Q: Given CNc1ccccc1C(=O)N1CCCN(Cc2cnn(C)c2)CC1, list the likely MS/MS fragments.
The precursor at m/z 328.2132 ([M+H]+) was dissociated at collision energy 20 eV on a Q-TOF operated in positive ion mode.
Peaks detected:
95.0609 100 C5H7N2+
134.0603 6 C8H8NO+
202.1345 2 C12H16N3+
232.1449 6 C13H18N3O+
246.1604 6 C14H20N3O+
328.2136 15 C18H26N5O+
